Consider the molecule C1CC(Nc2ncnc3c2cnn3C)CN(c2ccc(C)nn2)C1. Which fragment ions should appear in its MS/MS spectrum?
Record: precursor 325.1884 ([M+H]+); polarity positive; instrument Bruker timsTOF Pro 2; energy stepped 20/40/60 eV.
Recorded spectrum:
325.189 (999, C16H21N8+), 176.119 (519, C10H14N3+), 216.125 (506, C11H14N5+), 122.072 (234, C6H8N3+), 148.088 (205, C8H10N3+), 174.078 (165, C8H8N5+), 134.072 (78, C7H8N3+), 188.094 (48, C9H10N5+), 133.053 (48, C6H5N4+), 95.061 (41, C5H7N2+), 110.072 (27, C5H8N3+), 93.045 (27, C5H5N2+), 162.078 (25, C7H8N5+), 150.078 (24, C6H8N5+), 107.061 (21, C6H7N2+)
Ion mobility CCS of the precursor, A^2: 175.4
